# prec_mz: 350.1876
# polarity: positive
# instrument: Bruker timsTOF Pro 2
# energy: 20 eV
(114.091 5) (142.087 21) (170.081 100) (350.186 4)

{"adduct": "[M+H]+", "candidate_formulas": "C18H24FN3O3 (+0.4 ppm), C13H25ClFN7O (+2.9 ppm), C12H26F3N3O5 (-6.1 ppm); 38 CHNOPSFCl formulas within 10 ppm", "formula": "C18H24FN3O3", "smiles": "O=C(CN1CCCCC(O)C1=O)N1CCN(c2ccc(F)cc2)CC1", "name": "1-{2-[4-(4-fluorophenyl)piperazin-1-yl]-2-oxoethyl}-3-hydroxyazepan-2-one"}
